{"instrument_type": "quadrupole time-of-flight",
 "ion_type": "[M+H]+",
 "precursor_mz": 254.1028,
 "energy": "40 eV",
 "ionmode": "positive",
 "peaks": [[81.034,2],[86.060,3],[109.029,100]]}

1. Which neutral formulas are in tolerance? C12H15NO5 (+2.0 ppm), C9H16FNO6 (-2.5 ppm), C7H16ClN5O3 (+5.4 ppm), C10H20FNOS2 (-6.0 ppm), C11H16N3O2P (-9.8 ppm); 11 CHNOPSFCl formulas within 10 ppm
2. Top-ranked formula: C12H15NO5
3. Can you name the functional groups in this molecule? carboxylic acid, amide, morpholine, furan
4. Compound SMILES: Cc1ccoc1C(=O)N1CCOCC1CC(=O)O
